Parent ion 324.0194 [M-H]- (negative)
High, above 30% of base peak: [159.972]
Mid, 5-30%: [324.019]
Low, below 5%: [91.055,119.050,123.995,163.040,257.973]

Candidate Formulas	C14H7N5O3S (-0.9 ppm), C12H9FN3O5P (+0.9 ppm), C11H11ClF3N3OS (+1.0 ppm), C15H13Cl2NO3 (-1.8 ppm), C11H5F2N5O5 (+2.5 ppm); 43 CHNOPSFCl formulas within 5 ppm
Formula	C15H13Cl2NO3
Fragments	163.040 C9H7O3-; 159.972 C6H4Cl2N-; 123.995 C6H3ClN-
Rdbe	9
Smiles	O=C(O)C1C2C=CC(C2)C1C(=O)Nc1cc(Cl)ccc1Cl
Instrument	Orbitrap ID-X
Collision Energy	NCE 15/20/60 merged
